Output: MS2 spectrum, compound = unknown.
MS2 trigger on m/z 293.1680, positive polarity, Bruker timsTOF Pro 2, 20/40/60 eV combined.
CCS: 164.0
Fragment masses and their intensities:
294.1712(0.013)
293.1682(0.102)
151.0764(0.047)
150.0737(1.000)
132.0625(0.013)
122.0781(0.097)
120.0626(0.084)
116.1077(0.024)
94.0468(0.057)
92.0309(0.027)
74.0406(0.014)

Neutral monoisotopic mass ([M+H]+): 293.1680 - 1.0073 = 292.1607 Da
Exam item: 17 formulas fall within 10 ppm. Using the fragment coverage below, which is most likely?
C13H22F2N2O3 +3.0 ppm, 96%
C9H21FN8S +4.6 ppm, 79%
C13H25FN2O2S -4.6 ppm, 96%
Candidate C13H22F2N2O3 preferred (+3.0 ppm, RDBE 3); candidates such as C13H25FN2O2S achieve the same coverage only with more heteroatom kinds.
With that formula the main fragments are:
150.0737 C6H10F2NO+, loss of C7H13NO2
122.0781 C5H10F2N+, loss of C8H13NO3
120.0626 C5H8F2N+, loss of C8H15NO3
94.0468 C3H6F2N+, loss of C10H17NO3
Here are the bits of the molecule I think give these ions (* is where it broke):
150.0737 *C1COCCN1CC(F)F
94.0468 *CN(*)CC(F)F
It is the C13H22F2N2O3 compound drawn as FC(F)CN1CCOCC1C(=O)NCC1CCCCO1.
